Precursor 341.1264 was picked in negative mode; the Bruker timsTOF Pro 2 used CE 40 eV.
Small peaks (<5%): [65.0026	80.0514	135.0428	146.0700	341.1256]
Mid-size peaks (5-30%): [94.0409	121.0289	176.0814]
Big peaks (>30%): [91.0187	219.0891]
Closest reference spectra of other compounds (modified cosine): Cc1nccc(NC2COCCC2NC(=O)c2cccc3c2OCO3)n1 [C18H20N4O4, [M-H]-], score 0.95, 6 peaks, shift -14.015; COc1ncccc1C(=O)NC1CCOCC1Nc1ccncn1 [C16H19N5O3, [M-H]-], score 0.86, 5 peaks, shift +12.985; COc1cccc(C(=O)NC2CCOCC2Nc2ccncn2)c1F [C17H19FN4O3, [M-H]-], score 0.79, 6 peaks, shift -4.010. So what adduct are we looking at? [M-H]-. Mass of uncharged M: 342.1328. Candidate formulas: C13H25F2N2O2PS (-1.7 ppm), C17H18N4O4 (+2.5 ppm), C15H23FN4S2 (-3.3 ppm); 64 CHNOPSFCl formulas within 10 ppm. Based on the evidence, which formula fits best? C17H18N4O4. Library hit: N-[(3S,4S)-3-[(pyrimidin-4-yl)amino]oxan-4-yl]-1,3-dioxaindane-4-carboxamide. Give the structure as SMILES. O=C(NC1CCOCC1Nc1ccncn1)c1cccc2c1OCO2.
